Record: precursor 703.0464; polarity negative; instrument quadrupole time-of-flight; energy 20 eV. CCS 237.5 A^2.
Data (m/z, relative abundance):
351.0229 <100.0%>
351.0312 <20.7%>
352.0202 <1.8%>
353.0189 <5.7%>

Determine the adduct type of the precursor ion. [2M-H]-. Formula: C15H13ClN2O4S.
